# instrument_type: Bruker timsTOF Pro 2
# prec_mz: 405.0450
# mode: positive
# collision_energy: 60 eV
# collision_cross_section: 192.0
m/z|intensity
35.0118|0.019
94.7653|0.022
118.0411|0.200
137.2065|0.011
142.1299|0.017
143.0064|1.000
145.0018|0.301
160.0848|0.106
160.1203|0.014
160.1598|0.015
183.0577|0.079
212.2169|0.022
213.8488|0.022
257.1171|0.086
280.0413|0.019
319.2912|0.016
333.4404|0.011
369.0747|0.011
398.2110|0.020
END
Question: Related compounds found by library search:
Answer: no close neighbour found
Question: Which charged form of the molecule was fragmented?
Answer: [M+Na]+
Question: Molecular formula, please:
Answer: C17H16ClFN2O3S
Question: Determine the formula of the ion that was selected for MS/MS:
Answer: C17H16ClFN2NaO3S+
Question: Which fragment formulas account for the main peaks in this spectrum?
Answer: 143.0064 C7H5ClF+
Question: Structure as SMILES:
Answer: O=C1Cc2ccccc2N1CCNS(=O)(=O)Cc1cc(Cl)ccc1F
Question: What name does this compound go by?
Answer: 1-(5-chloro-2-fluorophenyl)-N-[2-(2-oxo-2,3-dihydro-1H-indol-1-yl)ethyl]methanesulfonamide
